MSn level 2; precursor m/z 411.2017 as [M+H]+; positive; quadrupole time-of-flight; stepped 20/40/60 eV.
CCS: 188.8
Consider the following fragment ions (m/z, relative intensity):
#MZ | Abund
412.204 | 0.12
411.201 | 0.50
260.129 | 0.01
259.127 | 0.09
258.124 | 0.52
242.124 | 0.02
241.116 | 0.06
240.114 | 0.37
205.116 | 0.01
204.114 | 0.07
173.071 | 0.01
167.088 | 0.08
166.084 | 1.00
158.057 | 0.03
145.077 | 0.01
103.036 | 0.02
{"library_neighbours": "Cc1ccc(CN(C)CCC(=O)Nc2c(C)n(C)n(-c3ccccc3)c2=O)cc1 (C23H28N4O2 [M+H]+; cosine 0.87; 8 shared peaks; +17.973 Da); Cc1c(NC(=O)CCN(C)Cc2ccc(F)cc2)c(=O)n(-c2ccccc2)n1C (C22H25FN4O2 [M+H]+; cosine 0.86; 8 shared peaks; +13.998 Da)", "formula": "C20H25F3N4O2", "fragments": "258.124 C14H16N3O2+, 204.114 C11H14N3O+, 166.084 C7H11F3N+", "smiles": "c1(C)c(NC(=O)CCN2CCCC(C(F)(F)F)C2)c(=O)n(-c2ccccc2)n1C"}
